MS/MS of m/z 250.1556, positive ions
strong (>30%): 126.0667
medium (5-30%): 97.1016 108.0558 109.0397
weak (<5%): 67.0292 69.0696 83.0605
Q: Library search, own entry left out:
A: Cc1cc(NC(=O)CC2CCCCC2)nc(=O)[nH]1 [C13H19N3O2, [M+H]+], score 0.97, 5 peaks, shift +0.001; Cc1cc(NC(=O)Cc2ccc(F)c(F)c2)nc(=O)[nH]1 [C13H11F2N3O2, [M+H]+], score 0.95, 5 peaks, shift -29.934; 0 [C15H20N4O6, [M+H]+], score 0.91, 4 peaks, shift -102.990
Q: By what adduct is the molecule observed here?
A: [M+H]+
Q: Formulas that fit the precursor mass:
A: C10H20FN3O3 (-2.2 ppm), C13H19N3O2 (+2.4 ppm), C12H24ClNO2 (-4.9 ppm); 5 CHNOPSFCl formulas within 10 ppm
Q: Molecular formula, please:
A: C13H19N3O2
Q: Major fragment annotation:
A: 126.0667 C5H8N3O+; 109.0397 C5H5N2O+; 108.0558 C5H6N3+; 97.1016 C7H13+; 83.0605 C4H7N2+
Q: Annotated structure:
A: Cc1cc(NC(=O)C2CCCCCC2)nc(=O)[nH]1
Q: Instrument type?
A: Bruker timsTOF Pro 2
Q: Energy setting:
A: 40 eV
Q: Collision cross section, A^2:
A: 163.2
